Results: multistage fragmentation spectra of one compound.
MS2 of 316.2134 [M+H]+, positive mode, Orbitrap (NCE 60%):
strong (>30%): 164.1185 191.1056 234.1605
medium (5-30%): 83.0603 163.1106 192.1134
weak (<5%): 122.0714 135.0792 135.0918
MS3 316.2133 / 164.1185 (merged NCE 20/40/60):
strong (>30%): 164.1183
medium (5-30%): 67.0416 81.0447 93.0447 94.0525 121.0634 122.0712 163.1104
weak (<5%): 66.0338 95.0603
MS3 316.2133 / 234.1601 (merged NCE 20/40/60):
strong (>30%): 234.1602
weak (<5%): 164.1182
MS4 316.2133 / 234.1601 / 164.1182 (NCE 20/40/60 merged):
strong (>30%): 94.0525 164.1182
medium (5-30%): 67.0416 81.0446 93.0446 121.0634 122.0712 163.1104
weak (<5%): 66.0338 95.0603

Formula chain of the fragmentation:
C17H26N5O+, minus C8H12N2O gives C9H14N3+
C17H26N5O+, minus C4H6N2 gives C13H20N3O+, minus C4H6O gives C9H14N3+
formula	C17H25N5O
smiles	CC(C)Cc1cc(N2CCC(O)(c3nccn3C)CC2)ncn1
